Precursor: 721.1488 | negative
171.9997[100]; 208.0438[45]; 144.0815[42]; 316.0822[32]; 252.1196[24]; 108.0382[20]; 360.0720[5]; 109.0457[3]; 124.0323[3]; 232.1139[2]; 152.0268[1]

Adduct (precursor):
[2M-H]-
Deduce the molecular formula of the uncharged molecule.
C18H16FNO4S
For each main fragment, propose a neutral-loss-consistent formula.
208.0438 C10H10NO2S-; 171.9997 C7H5FO2S-; 144.0815 C10H10N-
Compute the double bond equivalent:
11
Predicted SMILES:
Cc1cc(F)c(S(=O)(=O)N2CC3(CC3)c3ccccc32)cc1C(=O)O
Instrument:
Bruker timsTOF Pro 2
CE:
60 eV
Collision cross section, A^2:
246.2
